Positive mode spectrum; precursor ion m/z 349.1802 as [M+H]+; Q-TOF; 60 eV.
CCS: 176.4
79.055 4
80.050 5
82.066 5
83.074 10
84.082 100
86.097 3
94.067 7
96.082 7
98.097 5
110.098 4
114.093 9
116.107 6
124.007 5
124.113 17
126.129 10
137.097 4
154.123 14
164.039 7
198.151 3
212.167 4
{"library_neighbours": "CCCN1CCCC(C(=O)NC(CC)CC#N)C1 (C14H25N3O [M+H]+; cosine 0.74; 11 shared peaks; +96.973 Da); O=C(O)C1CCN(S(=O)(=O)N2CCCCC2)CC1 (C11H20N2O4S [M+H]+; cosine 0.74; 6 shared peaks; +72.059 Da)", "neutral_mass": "348.1719", "formula": "C15H28N2O5S", "precursor_ion": "C15H29N2O5S+", "fragments": "154.123 C9H16NO+; 126.129 C8H16N+; 124.113 C8H14N+; 114.093 C6H12NO+; 96.082 C6H10N+; 94.067 C6H8N+; 84.082 C5H10N+; 83.074 C5H9N+", "diagnostic_ions": "84.082 = tetrahydropyridinium (piperidine type)", "smiles": "CC1(C)CN(S(=O)(=O)N2CCCC(C(C)(C)C(=O)O)C2)CCO1"}
